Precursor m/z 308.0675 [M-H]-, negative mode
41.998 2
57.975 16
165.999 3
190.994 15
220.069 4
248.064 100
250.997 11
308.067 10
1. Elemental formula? C11H14F3N3O2S
2. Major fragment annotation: 248.064 C9H9F3N3O2-, 57.975 CNS-
3. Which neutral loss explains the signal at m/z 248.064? C2H4S
4. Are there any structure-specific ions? 41.998 = cyanate
5. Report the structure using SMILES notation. CC(C)(C)C(=O)NC1(C(F)(F)F)N=C2SCCN2C1=O
6. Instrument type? Orbitrap ID-X
7. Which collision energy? NCE 30
